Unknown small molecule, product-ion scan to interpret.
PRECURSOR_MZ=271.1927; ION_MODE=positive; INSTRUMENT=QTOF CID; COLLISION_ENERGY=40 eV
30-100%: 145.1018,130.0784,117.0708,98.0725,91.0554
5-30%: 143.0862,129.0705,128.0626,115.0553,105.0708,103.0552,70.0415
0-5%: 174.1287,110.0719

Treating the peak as [M+H]+ leaves a neutral of 271.1927 - 1.0073 = 270.1854 Da.
6 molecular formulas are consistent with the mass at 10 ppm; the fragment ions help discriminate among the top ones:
C13H23FN4O -0.6 ppm, 32%
C16H22N4 +3.6 ppm, 77%
C10H24F2N4O2 -4.8 ppm, 11%
Most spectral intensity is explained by C16H22N4; it sits at +3.6 ppm with RDBE 8.
MS2 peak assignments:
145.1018 C11H13+, loss of C5H10N4
130.0784 C10H10+, loss of C6H13N4
117.0708 C9H9+, loss of C7H14N4
115.0553 C9H7+, loss of C7H16N4
105.0708 C8H9+, loss of C8H14N4
98.0725 C4H8N3+, loss of C12H15N
91.0554 C7H7+, loss of C9H16N4
Confirmed: n1(CC)ncnc1CNC1CC(C)(c2ccccc2)C1 (C16H22N4).
